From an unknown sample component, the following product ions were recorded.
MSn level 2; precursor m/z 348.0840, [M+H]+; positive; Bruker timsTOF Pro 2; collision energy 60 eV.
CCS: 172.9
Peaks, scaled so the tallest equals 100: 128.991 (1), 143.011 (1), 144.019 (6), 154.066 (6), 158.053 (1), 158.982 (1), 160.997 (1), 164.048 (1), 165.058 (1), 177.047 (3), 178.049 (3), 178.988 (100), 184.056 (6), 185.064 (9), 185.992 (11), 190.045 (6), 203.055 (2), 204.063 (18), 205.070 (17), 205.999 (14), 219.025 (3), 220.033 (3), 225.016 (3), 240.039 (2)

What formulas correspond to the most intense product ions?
178.988 C7H3ClF3+
What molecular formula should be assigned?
C13H13ClF3N5O
What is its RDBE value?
8
Please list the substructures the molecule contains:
urea, benzene ring, trifluoromethyl, aryl chloride
Proposed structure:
CC(C)(NC(N)=O)c1cn(-c2ccc(Cl)cc2C(F)(F)F)nn1
